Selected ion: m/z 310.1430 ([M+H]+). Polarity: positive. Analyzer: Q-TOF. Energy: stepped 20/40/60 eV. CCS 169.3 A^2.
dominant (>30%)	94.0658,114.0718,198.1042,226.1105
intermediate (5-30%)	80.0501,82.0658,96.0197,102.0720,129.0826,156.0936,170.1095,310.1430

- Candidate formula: C12H16FN7O2
- Top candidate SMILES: Cc1nc(CN2CC(F)CC2CNC(=O)c2c[nH]nn2)no1
